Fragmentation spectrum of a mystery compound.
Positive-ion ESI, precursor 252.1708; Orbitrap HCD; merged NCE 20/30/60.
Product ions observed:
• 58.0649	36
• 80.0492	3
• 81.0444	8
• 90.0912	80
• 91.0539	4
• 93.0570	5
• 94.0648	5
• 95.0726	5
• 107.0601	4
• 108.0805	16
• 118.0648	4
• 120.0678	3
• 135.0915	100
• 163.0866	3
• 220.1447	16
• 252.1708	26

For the [M+H]+ case the neutral comes to 252.1708 - 1.0073 = 251.1635 Da.
3 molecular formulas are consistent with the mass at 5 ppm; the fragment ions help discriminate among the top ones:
C13H21N3O2 +0.6 ppm, 100%
C10H22FN3O3 -4.0 ppm, 45%
C8H22ClN7 +4.0 ppm, 13%
Assigned: C13H21N3O2; ppm error +0.6; rings + double bonds 5.
Sub-formulas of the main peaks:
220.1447 C12H18N3O+, loss of methanol (CH4O)
135.0915 C8H11N2+, loss of C5H11NO2
108.0805 C7H10N+, loss of C6H12N2O2
90.0912 C4H12NO+, loss of C9H10N2O
58.0649 C3H8N+, loss of C10H14N2O2
Fragment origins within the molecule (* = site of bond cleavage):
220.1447 *CCN(C)C(=O)C1CC(C)Cc2cn[nH]c21
135.0915 *C1CC(C)Cc2cn[nH]c21
90.0912 *N(C)CCOC
58.0649 *CCN(*)C
Record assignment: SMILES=COCCN(C)C(=O)C1CC(C)Cc2cn[nH]c21; formula=C13H21N3O2
